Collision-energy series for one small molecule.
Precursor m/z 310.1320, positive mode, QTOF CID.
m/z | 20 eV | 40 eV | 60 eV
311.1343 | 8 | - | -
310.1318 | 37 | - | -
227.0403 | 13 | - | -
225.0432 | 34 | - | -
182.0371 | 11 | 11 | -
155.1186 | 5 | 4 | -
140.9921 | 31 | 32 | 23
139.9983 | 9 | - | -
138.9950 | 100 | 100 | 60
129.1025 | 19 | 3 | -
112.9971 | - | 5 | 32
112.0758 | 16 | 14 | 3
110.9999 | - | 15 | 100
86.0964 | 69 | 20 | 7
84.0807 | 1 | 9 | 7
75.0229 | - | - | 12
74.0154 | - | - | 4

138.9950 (C7H4ClO+) rules the low-energy spectrum, and 110.9999 (C6H4Cl+) rules the high-energy one.
Question: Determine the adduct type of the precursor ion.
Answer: [M+NH4]+
Question: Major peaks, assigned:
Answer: 182.0371 C9H9ClNO+, 138.9950 C7H4ClO+, 112.0758 C6H10NO+, 110.9999 C6H4Cl+, 86.0964 C5H12N+, 75.0229 C6H3+
Question: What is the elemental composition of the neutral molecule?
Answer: C15H17ClN2O2
Question: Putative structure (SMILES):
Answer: CCOc1cc(Cl)ccc1NC(=O)C1(C#N)CCCC1
